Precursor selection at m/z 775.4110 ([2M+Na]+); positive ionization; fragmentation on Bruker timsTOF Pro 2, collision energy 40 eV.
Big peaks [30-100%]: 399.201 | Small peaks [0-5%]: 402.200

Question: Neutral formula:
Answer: C19H28N4O4
Question: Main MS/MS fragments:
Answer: 399.201 C19H28N4NaO4+
